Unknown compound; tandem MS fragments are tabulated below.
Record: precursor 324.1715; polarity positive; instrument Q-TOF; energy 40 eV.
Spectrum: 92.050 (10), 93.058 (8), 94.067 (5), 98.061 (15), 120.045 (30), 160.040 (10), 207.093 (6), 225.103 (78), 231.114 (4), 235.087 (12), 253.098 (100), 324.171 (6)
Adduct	[M+H]+
Formula	C19H21N3O2
Groups	amide; benzene ring; pyridine; pyrrolidine
Smiles	Cc1cc(C(=O)Nc2cccc(C(=O)N3CCCC3)c2C)ccn1
Name	2-methyl-N-[2-methyl-3-(pyrrolidine-1-carbonyl)phenyl]pyridine-4-carboxamide
